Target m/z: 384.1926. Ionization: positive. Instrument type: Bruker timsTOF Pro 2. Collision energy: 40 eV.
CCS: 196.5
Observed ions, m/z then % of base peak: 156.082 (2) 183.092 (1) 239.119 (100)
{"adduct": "[M+H]+", "formula": "C21H25N3O4", "fragments": "239.119 C15H15N2O+", "smiles": "CCc1ccc(-n2nc(C(=O)N3CC(C)OC(C(=O)O)C3)c3c2CCC3)cc1"}
